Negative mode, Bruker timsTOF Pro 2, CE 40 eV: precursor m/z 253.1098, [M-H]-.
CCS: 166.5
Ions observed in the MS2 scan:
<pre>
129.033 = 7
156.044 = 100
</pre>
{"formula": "C14H14N4O", "rdbe": "10", "smiles": "c1nc2cc(-c3noc(C4CCCC4)n3)ccc2[nH]1"}
